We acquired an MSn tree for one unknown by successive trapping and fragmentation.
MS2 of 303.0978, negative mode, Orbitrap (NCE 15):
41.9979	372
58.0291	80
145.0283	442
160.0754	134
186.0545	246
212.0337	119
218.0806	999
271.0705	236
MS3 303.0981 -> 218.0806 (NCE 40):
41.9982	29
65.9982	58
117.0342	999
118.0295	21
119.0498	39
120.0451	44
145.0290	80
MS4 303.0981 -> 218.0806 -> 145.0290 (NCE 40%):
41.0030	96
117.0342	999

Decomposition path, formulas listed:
C15H15N2O5- -(C3H3NO2)-> C12H12NO3- -(C3H7NO)-> C9H5O2-
- Which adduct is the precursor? [M-H]-
- Give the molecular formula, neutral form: C15H16N2O5
- Report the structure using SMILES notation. COC(=O)C1C2c3ccccc3OC1(C)NC(=O)N2C(C)=O
- Identified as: (Chimeric precursor selection)
